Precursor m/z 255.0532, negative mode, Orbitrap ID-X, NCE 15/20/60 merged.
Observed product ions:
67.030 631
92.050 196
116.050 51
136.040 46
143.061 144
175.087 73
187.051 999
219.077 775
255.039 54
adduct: [M+Cl]-
fragments: 219.077 C11H11N2O3-; 187.051 C10H7N2O2-; 67.030 C3H3N2-
formula: C11H12N2O3
smiles: O=C(Nc1ccc(C(=O)O)cc1)NC1CC1
